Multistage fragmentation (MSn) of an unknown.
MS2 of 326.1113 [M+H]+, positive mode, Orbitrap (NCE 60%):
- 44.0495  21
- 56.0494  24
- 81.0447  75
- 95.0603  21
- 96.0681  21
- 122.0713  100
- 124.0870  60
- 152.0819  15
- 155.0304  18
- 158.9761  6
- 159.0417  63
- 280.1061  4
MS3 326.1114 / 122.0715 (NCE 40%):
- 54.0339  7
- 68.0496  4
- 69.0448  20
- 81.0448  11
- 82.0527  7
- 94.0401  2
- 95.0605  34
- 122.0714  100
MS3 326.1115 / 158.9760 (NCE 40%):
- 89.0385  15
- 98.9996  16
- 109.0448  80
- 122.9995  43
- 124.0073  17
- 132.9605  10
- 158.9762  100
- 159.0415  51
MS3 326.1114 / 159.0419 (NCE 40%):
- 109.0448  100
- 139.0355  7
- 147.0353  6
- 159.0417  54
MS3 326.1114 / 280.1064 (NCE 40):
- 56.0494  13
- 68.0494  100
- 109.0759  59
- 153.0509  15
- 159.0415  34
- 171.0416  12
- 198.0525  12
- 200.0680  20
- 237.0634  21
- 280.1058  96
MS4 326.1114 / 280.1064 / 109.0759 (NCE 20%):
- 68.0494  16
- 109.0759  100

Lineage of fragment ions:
C15H15F3N3O2+, minus C9H7F3O2 gives C6H8N3+
C15H15F3N3O2+, minus C7H9N3O2 gives C8H6F3+
C15H15F3N3O2+, minus CH2O2 gives C14H13F3N3+, minus C8H4F3N gives C6H9N2+
{"formula": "C15H14F3N3O2", "smiles": "O=C(C(O)c1cccc(C(F)(F)F)c1)N1CCn2ccnc2C1"}
